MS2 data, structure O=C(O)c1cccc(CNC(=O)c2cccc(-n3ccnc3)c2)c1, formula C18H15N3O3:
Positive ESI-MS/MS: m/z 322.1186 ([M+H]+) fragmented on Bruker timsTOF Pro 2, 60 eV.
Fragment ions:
peakList = [(77.039, 41, "C6H5+"), (79.054, 16, "C6H7+"), (89.039, 15, "C7H5+"), (91.054, 12, "C7H7+"), (107.049, 16, "C7H7O+"), (116.050, 33, "C8H6N+"), (117.057, 21, "C8H7N+"), (135.045, 62, "C8H7O2+"), (143.061, 52, "C9H7N2+"), (144.069, 100, "C9H8N2+"), (170.072, 29, "C10H8N3+"), (171.056, 15, "C10H7N2O+")]
